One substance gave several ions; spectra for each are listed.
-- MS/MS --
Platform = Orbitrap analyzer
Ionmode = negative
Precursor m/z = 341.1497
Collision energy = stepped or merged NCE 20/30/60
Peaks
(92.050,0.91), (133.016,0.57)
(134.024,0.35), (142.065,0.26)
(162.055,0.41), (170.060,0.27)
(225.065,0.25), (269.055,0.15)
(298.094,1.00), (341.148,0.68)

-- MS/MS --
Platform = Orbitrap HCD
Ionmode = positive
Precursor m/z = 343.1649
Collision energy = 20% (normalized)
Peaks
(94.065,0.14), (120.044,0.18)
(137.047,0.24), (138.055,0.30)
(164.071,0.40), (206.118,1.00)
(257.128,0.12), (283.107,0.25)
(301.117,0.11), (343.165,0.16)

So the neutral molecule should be 342.1570 from 341.1497 as [M-H]-, 342.1576 from 343.1649 as [M+H]+.
1. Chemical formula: C19H22N2O4
2. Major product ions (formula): from the [M+H]+ precursor, 283.107 C16H15N2O3+; 206.118 C12H16NO2+; 164.071 C9H10NO2+; 138.055 C7H8NO2+; 137.047 C7H7NO2+
3. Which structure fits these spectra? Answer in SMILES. N(=Cc1ccc(OC(C)C)c(OCC)c1)Nc1ccccc1C(=O)O
